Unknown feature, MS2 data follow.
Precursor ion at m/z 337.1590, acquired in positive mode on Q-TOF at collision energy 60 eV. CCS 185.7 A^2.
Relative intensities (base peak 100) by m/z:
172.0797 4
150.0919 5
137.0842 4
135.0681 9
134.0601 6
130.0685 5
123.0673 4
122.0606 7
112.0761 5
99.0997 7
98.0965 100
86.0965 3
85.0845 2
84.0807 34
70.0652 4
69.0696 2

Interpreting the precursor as [M+H]+ gives M = 337.1590 - 1.0073, i.e. 336.1517 Da.
formula_candidates=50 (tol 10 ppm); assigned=C17H24N2O3S; error=+2.9 ppm; rdbe=7
Annotated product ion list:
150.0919 C9H12NO+, loss of C8H13NO2S
135.0681 C8H9NO+, loss of C9H16NO2S
134.0601 C8H8NO+, loss of C9H17NO2S
122.0606 C7H8NO+, loss of C10H17NO2S
112.0761 C6H10NO+, loss of C11H15NO2S
98.0965 C6H12N+, loss of C11H13NO3S
84.0807 C5H10N+, loss of C12H15NO3S; tetrahydropyridinium (piperidine type)
The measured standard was N-(2-methoxy-5-methylphenyl)-2-{[2-oxo-2-(piperidin-1-yl)ethyl]sulfanyl}acetamide (C17H24N2O3S), SMILES COc1ccc(C)cc1NC(=O)CSCC(=O)N1CCCCC1.
